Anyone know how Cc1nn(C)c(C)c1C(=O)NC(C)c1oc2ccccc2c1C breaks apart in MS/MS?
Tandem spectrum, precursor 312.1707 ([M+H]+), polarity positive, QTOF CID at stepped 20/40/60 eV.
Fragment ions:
M/Z & I \\
91.0553 & 3 \\
111.0926 & 58 \\
131.0500 & 3 \\
137.0718 & 15 \\
144.0578 & 2 \\
154.0985 & 63 \\
159.0816 & 13 \\
180.1142 & 5 \\
267.1720 & 4 \\
312.1718 & 100 \\
